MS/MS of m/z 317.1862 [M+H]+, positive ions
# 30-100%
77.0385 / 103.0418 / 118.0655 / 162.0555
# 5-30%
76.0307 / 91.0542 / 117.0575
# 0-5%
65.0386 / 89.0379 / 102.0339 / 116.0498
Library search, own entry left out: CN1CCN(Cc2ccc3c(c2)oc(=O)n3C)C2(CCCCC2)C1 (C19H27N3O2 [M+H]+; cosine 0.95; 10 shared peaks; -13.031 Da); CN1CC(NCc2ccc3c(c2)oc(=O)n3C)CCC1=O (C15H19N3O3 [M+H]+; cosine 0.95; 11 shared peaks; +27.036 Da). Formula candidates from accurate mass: C18H24N2O3 (+0.7 ppm), C13H27F3N2OS (-2.2 ppm), C15H25FN2O4 (-2.9 ppm), C12H25N6O2P (+4.0 ppm), C18H27ClF2 (+6.3 ppm); 25 CHNOPSFCl formulas within 10 ppm. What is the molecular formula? C18H24N2O3. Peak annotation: 162.0555 C9H8NO2+; 118.0655 C8H8N+; 103.0418 C7H5N+; 91.0542 C7H7+; 77.0385 C6H5+. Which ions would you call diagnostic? 91.0542 = benzyl/tropylium, 77.0385 = phenyl. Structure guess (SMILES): Cn1c(=O)oc2cc(CNC3CCOC4(CCCC4)C3)ccc21. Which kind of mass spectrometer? Bruker timsTOF Pro 2. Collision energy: 60 eV. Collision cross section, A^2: 183.1.
